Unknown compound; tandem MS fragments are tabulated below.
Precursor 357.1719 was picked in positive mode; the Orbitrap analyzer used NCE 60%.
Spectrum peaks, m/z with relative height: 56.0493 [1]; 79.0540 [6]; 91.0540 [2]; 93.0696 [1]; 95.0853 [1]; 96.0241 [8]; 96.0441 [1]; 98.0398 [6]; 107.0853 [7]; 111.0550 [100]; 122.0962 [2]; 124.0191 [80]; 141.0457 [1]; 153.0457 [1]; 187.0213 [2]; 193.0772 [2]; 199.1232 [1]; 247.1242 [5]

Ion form [M+H]+; neutral M computed as 357.1719 - 1.0073 = 356.1646.
Taking C19H21FN4O2 from the 31 candidates at 5 ppm (-0.6 ppm error, RDBE 11).
Formulas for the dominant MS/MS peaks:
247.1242 C14H16FN2O+, loss of C5H6N2O
124.0191 C6H3FNO+, loss of C13H19N3O
111.0550 C5H7N2O+, loss of C14H15FN2O
107.0853 C8H11+, loss of C11H11FN4O2
98.0398 C5H5FN+, loss of C14H17N3O2
96.0241 C5H3FN+, loss of C14H19N3O2
79.0540 C6H7+, loss of C13H15FN4O2
Cleaved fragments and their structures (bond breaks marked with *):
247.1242 *CC12CCCC1CN(C(=O)c1ccncc1F)C2
124.0191 *C(=O)c1ccncc1F
111.0550 *Oc1ncc(C)cn1
98.0398 *c1ccncc1F
Output: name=2-{[2-(3-fluoropyridine-4-carbonyl)-octahydrocyclopenta[c]pyrrol-3a-yl]methoxy}-5-methylpyrimidine; formula=C19H21FN4O2; smiles=Cc1cnc(OCC23CCCC2CN(C(=O)c2ccncc2F)C3)nc1
